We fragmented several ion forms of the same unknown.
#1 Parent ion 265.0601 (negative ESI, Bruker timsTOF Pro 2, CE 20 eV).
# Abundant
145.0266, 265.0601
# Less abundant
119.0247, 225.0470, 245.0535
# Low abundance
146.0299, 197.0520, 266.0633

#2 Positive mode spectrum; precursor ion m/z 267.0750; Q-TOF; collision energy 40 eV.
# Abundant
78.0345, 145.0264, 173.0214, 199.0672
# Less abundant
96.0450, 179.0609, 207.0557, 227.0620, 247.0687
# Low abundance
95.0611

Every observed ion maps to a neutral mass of 266.0674 from 265.0601 as [M-H]-; 266.0677 from 267.0750 as [M+H]+.
Anyone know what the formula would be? C13H9F3N2O. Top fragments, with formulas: from the [M+H]+ precursor, 227.0620 C13H8FN2O+; 207.0557 C13H7N2O+; 179.0609 C12H7N2+; 173.0214 C8H4F3O+; 145.0264 C7H4F3+. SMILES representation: O=C(Nc1cccnc1)c1ccccc1C(F)(F)F.
